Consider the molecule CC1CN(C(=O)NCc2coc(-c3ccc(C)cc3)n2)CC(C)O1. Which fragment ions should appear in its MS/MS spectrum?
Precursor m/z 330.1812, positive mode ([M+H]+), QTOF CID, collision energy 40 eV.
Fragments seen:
117.0704 999
172.0763 279 C11H10NO+
144.0812 272 C10H10N+
84.0449 148 C4H6NO+
119.0495 114
116.1074 114 C6H14NO+
98.0968 110 C6H12N+
142.0866 93 C7H12NO2+
115.0547 74
91.0545 62 C7H7+
171.0933 26 C11H11N2+
CCS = 184.2
